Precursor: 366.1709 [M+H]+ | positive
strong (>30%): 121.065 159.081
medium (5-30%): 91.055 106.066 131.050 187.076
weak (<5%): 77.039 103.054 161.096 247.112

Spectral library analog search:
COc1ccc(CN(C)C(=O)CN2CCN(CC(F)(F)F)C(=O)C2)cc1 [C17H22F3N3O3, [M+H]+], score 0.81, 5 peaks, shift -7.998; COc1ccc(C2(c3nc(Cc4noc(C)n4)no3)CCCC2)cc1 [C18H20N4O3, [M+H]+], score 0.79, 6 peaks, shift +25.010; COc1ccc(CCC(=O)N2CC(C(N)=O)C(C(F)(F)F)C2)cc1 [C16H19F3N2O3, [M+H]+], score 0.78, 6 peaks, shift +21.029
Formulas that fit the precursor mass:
C22H23NO4 (+2.5 ppm), C16H25F2NO6 (-3.8 ppm), C17H24ClN5O2 (+4.8 ppm), C18H19N7O2 (+9.9 ppm); 63 CHNOPSFCl formulas within 10 ppm
Suggest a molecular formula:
C22H23NO4
Ion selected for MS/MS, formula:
C22H24NO4+
Label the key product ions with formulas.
187.076 C12H11O2+; 159.081 C11H11O+; 131.050 C9H7O+; 121.065 C8H9O+; 106.066 C7H8N+
Which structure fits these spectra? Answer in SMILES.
COC(=O)CC(NC(=O)Cc1coc2c(C)c(C)ccc12)c1ccccc1
Instrument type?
Bruker timsTOF Pro 2
Energy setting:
40 eV
Collision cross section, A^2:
184.7
